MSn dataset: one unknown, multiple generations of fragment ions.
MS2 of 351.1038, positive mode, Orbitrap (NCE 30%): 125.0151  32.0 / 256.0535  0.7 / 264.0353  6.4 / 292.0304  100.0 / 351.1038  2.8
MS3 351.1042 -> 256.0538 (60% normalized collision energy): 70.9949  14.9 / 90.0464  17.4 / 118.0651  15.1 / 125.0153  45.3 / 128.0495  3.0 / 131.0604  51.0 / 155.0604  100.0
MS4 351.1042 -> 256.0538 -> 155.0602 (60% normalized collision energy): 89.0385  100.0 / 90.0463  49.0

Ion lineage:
C16H20ClN4OS+ -(C3H10ClN)-> C13H10N3OS+
Q: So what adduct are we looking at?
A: [M+H]+
Q: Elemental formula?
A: C16H19ClN4OS
Q: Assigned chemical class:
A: Aryl thioethers
Q: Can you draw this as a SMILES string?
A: CCCNC(=O)CSc1cc(NCc2ccc(Cl)cc2)ncn1
